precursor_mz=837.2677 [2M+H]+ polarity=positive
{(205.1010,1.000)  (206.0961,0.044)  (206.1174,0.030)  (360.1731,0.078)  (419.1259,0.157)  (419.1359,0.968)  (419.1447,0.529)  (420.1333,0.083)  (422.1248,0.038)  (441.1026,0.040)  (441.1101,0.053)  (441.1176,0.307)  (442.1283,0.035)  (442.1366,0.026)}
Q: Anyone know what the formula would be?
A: C17H21F3N4O3S
Q: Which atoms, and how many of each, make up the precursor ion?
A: C34H43F6N8O6S2+
Q: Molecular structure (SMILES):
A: CS(=O)(=O)NCC1CCCCN1Cc1nc(-c2cccc(C(F)(F)F)c2)no1
Q: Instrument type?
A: Bruker timsTOF Pro 2
Q: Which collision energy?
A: 40 eV
